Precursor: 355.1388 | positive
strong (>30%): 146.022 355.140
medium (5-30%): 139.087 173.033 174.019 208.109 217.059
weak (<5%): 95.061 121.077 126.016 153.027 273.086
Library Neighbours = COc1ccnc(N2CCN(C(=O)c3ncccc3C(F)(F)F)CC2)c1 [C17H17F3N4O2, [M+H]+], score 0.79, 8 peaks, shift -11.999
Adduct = [M+H]+
Formula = C16H17F3N4O2
Precursor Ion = C16H18F3N4O2+
Fragments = 273.086 C12H12F3N2O2+; 217.059 C9H8F3N2O+; 208.109 C10H14N3O2+; 173.033 C7H4F3N2+; 146.022 C6H3F3N+
Name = 2-[(4-methyl-1H-pyrazol-1-yl)methyl]-4-[3-(trifluoromethyl)pyridine-2-carbonyl]morpholine
Smiles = Cc1cnn(CC2CN(C(=O)c3ncccc3C(F)(F)F)CCO2)c1
Instrument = Bruker timsTOF Pro 2
Collision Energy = 20/40/60 eV combined
Ccs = 172.5
